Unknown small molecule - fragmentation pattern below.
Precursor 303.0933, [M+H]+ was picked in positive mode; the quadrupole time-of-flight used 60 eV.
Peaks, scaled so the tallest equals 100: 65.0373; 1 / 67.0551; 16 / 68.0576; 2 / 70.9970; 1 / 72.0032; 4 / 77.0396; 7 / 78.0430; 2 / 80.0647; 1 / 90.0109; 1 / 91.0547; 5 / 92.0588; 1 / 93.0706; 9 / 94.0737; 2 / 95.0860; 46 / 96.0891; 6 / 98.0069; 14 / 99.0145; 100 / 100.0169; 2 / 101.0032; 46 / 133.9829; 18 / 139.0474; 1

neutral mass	302.0856
precursor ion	C13H20ClN2O2S+
fragments	133.9829 C4H5ClNS+, 99.0145 C4H5NS+, 98.0069 C4H4NS+, 95.0860 C7H11+, 93.0706 C7H9+, 91.0547 C7H7+, 67.0551 C5H7+
formula	C13H19ClN2O2S
rdbe	5
groups	alcohol; urea; thiophene; aryl chloride
smiles	CN(C(=O)Nc1ccsc1Cl)C1CCC(CO)CC1
